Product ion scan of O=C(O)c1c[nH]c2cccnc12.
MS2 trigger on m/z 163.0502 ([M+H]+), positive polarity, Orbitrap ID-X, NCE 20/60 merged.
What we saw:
{"mz_array": [63.023, 90.033, 117.044, 135.055, 145.040, 163.050],
 "intensity_array": [6, 15, 35, 3, 5, 100]}
